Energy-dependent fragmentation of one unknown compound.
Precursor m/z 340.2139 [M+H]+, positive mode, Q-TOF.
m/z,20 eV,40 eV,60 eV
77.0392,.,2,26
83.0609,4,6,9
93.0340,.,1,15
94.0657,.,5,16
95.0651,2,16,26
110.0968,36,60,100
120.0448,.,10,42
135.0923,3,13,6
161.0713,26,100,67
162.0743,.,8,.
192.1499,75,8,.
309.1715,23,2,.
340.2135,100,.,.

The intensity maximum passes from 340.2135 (C19H26N5O+) at low energy to 110.0968 (C7H12N+) at high energy.
Fragments: 309.1715 C18H21N4O+, 192.1499 C11H18N3+, 161.0713 C9H9N2O+, 135.0923 C8H11N2+, 120.0448 C7H6NO+, 110.0968 C7H12N+, 94.0657 C6H8N+, 77.0392 C6H5+
Formula: C19H25N5O
Smiles: CN(CC1CCCN(C)C1c1cncn1C)c1nc2ccccc2o1
